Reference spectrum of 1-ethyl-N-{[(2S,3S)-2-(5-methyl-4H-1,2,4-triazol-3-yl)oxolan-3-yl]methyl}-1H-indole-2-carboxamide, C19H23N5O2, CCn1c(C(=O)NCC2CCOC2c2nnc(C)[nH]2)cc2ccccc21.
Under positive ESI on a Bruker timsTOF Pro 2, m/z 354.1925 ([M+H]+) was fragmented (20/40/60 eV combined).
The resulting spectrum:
strong (>30%): 154.066 172.076 209.104 354.193
medium (5-30%): 136.088 143.074 144.081 154.098 166.098
weak (<5%): 91.055 115.055 117.070
